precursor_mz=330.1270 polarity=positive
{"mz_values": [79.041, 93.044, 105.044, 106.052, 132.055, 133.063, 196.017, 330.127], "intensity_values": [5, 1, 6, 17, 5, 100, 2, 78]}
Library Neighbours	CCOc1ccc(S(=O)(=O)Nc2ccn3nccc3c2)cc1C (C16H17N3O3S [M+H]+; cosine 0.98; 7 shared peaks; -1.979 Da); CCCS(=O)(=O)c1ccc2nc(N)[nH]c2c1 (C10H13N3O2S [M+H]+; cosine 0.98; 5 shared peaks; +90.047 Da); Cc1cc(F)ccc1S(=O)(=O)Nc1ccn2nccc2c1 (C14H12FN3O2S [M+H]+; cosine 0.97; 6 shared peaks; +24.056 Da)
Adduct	[M+H]+
Formula	C17H19N3O2S
Smiles	Cc1cc(C)c(C)c(S(=O)(=O)Nc2ccn3nccc3c2)c1C
Instrument	Orbitrap ID-X
Collision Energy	merged NCE 20/45/60
